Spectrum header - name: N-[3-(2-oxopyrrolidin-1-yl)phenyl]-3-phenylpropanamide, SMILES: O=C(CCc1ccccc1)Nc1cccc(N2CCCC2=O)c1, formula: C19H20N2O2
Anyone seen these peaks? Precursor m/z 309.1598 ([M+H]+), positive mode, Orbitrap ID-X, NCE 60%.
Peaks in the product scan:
       mz abundance annotation
=============================
   69.033       239    C4H5O+
   91.054       241     C7H7+
   92.049       139    C6H6N+
  105.069       522     C8H9+
  121.076        94   C7H9N2+
  129.069       124
  156.081        99
  159.091       213 C10H11N2+
  160.075       112 C10H10NO+
  177.102       999 C10H13N2O+
  184.076       155 C12H10NO+
